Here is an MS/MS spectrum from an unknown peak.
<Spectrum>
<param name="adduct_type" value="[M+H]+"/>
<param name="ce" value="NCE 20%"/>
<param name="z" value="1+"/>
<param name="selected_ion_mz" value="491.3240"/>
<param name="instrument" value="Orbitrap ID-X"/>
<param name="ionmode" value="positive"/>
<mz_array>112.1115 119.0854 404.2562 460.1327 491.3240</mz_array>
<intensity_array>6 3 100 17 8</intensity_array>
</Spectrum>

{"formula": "C27H38N8O", "smiles": "NC1CCC(Nc2nc(Nc3ccc(CN4CCOCC4)cc3)c3ncn(C4CCCC4)c3n2)CC1", "name": "FLT3-IN-3"}
